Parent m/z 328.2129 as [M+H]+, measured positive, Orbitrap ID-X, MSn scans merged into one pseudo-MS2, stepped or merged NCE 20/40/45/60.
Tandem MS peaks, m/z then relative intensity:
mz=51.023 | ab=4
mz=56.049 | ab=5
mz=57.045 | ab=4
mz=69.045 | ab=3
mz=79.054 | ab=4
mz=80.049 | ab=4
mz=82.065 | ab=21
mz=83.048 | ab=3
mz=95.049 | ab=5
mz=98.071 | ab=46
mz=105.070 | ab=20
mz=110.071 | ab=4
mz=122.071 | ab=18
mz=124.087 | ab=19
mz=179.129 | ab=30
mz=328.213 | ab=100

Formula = C18H25N5O
Smiles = Cc1ccc(CNC(=O)CN2CCN(c3nccn3C)CC2)cc1
